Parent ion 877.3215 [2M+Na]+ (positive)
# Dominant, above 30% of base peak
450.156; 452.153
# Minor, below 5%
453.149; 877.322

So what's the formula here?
C23H26ClN3O3
Which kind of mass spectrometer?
Bruker timsTOF Pro 2
Which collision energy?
20 eV
CCS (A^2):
278.8
